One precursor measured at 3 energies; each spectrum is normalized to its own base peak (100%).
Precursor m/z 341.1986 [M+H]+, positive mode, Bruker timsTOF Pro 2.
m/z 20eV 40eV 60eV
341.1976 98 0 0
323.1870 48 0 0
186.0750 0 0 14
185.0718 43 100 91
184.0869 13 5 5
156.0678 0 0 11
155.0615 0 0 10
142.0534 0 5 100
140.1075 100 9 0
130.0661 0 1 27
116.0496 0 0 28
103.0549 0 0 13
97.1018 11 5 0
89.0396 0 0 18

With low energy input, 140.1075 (C8H14NO+) is the prominent product ion; with high energy input, 142.0534 (C9H6N2+) is.
1. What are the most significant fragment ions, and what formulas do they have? 323.1870 C19H23N4O+, 185.0718 C11H9N2O+, 184.0869 C11H10N3+, 156.0678 C10H8N2+, 155.0615 C10H7N2+, 142.0534 C9H6N2+, 140.1075 C8H14NO+, 97.1018 C7H13+
2. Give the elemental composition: C19H24N4O2
3. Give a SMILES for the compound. CCC1(CC)CNC(=O)C1NC(=O)c1cc(C)n(-c2ccccc2)n1
